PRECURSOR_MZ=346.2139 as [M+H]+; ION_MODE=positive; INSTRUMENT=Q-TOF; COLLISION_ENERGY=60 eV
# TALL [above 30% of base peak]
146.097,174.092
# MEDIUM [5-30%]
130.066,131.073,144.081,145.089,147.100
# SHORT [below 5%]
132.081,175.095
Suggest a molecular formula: C19H27N3O3. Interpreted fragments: 174.092 C11H12NO+; 146.097 C10H12N+; 145.089 C10H11N+; 144.081 C10H10N+; 132.081 C9H10N+; 131.073 C9H9N+; 130.066 C9H8N+. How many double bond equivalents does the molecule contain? 8. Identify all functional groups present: amide, lactam, methoxy, tertiary amine, benzene ring, pyrrolidine. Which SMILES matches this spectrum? C1CCN(Cc2ccc3c(c2)CCC(=O)N3C)C1(COC)C(=O)NC. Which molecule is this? 2-(methoxymethyl)-N-methyl-1-[(1-methyl-2-oxo-1,2,3,4-tetrahydroquinolin-6-yl)methyl]pyrrolidine-2-carboxamide.
